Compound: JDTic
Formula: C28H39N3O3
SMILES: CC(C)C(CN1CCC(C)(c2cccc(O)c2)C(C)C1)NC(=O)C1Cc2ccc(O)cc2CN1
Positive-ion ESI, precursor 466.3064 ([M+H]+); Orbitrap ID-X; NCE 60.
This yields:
- 69.070: 8
- 114.092: 40
- 120.081: 3
- 146.060: 10
- 148.076: 100
- 206.155: 4
- 218.155: 11
